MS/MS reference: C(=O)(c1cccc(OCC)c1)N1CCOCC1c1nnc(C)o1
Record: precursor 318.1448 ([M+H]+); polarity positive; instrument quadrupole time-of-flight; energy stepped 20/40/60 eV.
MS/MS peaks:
m/z 149.061 h 100.0 ann C9H9O2+
m/z 121.065 h 18.1 ann C8H9O+
m/z 77.039 h 6.3 ann C6H5+
m/z 121.029 h 5.5 ann C7H5O2+
m/z 91.055 h 4.9 ann C7H7+
m/z 93.034 h 4.1 ann C6H5O+
CCS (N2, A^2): 176.3
